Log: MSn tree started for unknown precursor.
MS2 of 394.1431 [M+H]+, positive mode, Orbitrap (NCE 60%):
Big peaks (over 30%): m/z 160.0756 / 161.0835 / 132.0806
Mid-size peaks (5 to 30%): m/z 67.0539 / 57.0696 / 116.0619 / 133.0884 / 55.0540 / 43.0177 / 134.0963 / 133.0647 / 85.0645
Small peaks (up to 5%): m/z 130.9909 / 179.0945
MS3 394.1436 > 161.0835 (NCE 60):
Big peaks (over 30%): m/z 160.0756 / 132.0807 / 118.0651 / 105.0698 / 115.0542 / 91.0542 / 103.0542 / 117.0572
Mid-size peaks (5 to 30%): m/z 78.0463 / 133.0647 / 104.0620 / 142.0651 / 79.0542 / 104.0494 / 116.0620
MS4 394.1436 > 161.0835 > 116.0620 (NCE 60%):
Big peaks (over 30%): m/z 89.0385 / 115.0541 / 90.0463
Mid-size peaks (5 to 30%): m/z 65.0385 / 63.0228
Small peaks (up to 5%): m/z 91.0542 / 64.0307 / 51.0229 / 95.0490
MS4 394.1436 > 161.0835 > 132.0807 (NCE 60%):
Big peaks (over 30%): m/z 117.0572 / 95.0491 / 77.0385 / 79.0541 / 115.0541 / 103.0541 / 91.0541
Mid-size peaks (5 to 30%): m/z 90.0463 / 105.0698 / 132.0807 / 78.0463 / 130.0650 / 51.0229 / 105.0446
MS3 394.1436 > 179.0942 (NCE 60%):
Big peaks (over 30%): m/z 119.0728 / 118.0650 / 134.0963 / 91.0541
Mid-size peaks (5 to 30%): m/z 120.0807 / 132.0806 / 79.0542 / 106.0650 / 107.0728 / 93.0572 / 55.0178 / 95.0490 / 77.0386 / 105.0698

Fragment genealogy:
C18H24N3O5S+ -(C8H13N2O4S)-> C10H11NO+ -(CH3NO)-> C9H8+
C18H24N3O5S+ -(C8H13N2O4S)-> C10H11NO+ -(CHO)-> C9H10N+
C18H24N3O5S+ -(C8H11N2O3S)-> C10H13NO2+
Q: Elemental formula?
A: C18H23N3O5S
Q: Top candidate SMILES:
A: CN(c1cccc(CCC(=O)O)c1)S(=O)(=O)c1cnn(C2CCOCC2)c1
